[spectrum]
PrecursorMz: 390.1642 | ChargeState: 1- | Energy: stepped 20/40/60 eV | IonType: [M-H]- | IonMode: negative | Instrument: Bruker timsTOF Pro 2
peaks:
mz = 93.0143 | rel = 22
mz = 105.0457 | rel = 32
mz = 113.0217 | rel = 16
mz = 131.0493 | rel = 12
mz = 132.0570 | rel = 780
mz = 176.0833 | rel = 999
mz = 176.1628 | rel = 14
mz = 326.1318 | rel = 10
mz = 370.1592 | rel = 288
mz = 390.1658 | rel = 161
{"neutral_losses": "FH (hydrogen fluoride) to 370.1592", "formula": "C20H23F2N3O3", "smiles": "CC1Cc2c(C(=O)NC3(c4ccc(F)cc4F)CCOCC3)n[nH]c2C(C)O1"}
